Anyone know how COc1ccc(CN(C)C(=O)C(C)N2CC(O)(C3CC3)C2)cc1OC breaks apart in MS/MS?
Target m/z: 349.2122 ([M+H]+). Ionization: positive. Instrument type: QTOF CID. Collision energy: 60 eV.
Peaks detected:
151.076/999 (C9H11O2+)
107.050/892 (C7H7O+)
135.045/279 (C8H7O2+)
140.107/222 (C8H14NO+)
91.055/163 (C7H7+)
90.046/160 (C7H6+)
106.041/132 (C7H6O+)
79.054/122 (C6H7+)
77.039/117 (C6H5+)
105.034/95 (C7H5O+)
80.061/75 (C6H8+)
118.042/63 (C8H6O+)
89.039/43 (C7H5+)
80.050/33 (C5H6N+)
112.075/33 (C6H10NO+)
83.049/33 (C5H7O+)
96.082/25 (C6H10N+)
94.066/24 (C6H8N+)
81.057/23 (C5H7N+)
82.065/21 (C5H8N+)
CCS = 182.0
